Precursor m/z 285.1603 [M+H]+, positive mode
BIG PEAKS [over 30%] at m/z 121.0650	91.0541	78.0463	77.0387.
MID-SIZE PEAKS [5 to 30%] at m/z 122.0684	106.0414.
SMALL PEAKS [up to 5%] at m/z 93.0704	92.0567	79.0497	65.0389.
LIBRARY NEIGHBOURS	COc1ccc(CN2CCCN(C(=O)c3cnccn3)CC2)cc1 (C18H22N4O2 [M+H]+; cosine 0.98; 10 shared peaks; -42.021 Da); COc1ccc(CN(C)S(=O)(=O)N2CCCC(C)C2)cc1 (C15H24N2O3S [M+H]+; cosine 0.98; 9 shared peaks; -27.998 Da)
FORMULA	C17H20N2O2
PRECURSOR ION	C17H21N2O2+
FRAGMENTS	121.0650 C8H9O+; 106.0414 C7H6O+; 91.0541 C7H7+; 78.0463 C6H6+; 77.0387 C6H5+
SMILES	COc1ccc(CN(C)C(C(N)=O)c2ccccc2)cc1
NAME	2-{[(4-methoxyphenyl)methyl](methyl)amino}-2-phenylacetamide
INSTRUMENT	Bruker timsTOF Pro 2
COLLISION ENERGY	60 eV
CCS	167.3
